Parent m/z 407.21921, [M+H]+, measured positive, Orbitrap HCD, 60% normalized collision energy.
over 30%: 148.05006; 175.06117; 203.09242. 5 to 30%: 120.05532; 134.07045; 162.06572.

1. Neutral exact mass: 406.2117
2. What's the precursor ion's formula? C22H27N6O2+
3. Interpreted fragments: 203.09242 C10H11N4O+; 175.06117 C8H7N4O+; 162.06572 C8H8N3O+; 148.05006 C7H6N3O+; 120.05532 C6H6N3+
4. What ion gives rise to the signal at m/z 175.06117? C8H7N4O+
5. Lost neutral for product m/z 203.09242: C12H16N2O
6. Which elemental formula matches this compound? C22H26N6O2
7. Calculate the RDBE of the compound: 13
8. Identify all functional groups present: amide; lactam; benzene ring; pyrazole
9. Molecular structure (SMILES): c1cc(C)ccc1N1CCCC(NC(=O)c2cn(C)nc2-c2cnn(CC)c2)C1=O
